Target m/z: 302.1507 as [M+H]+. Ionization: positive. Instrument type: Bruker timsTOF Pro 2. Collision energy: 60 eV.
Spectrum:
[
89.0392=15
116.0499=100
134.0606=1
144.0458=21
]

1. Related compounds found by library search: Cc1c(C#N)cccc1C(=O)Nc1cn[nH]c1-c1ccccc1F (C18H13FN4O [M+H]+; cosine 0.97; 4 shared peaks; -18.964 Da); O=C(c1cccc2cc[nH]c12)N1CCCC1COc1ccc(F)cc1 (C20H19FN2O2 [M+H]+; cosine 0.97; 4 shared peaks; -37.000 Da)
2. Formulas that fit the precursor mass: C16H19N3O3 (+2.6 ppm), C10H21F2N3O5 (-5.0 ppm), C12H23F3NO2P (+5.2 ppm); 30 CHNOPSFCl formulas within 10 ppm
3. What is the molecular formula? C16H19N3O3
4. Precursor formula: C16H20N3O3+
5. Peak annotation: 144.0458 C9H6NO+, 116.0499 C8H6N+
6. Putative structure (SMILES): O=C(NCCC(=O)N1CCOCC1)c1cccc2[nH]ccc12
